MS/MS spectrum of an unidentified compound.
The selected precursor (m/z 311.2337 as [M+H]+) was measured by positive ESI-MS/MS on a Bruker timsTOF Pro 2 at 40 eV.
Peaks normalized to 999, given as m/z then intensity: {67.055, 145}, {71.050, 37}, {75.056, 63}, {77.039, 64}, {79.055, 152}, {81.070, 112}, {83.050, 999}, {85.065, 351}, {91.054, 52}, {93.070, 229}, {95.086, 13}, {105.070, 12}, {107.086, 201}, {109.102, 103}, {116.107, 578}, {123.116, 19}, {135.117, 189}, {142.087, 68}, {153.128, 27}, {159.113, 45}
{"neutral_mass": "310.2256", "precursor_ion": "C17H31N2O3+", "fragments": "135.117 C10H15+; 116.107 C6H14NO+; 107.086 C8H11+; 93.070 C7H9+; 85.065 C5H9O+; 83.050 C5H7O+; 79.055 C6H7+; 67.055 C5H7+", "formula": "C17H30N2O3", "rdbe": "4", "groups": "urea", "smiles": "C1COCCC1N(C)C(=O)NC1CCOC2(CCCCC2)C1"}
